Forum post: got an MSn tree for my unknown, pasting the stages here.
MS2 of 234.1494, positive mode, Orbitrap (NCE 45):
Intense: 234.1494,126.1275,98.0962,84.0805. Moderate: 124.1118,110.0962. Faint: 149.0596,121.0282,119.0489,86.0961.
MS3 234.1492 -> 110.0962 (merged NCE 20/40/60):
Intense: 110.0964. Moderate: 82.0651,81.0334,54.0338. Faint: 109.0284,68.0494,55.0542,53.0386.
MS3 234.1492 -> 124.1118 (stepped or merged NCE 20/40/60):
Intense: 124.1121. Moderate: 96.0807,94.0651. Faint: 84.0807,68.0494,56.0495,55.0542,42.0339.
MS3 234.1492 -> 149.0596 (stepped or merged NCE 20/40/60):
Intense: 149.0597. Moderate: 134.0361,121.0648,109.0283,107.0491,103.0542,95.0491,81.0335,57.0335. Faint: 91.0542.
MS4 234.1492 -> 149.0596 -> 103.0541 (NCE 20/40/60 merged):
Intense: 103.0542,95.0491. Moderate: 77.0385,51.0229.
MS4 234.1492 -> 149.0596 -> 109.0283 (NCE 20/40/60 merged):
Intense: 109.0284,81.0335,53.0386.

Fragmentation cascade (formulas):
C14H20NO2+ -(C7H8O2)-> C7H12N+
C14H20NO2+ -(C6H6O2)-> C8H14N+
C14H20NO2+ -(C5H11N)-> C9H9O2+ -(CH2O2)-> C8H7+
C14H20NO2+ -(C5H11N)-> C9H9O2+ -(C3H4)-> C6H5O2+
Adduct	[M+H]+
Formula	C14H19NO2
Class	Organoheterocyclic compounds > Benzodioxanes > Benzo-1,4-dioxanes
Smiles	O1CC(CN2CCCCC2)Oc2ccccc21
Name	Piperoxan
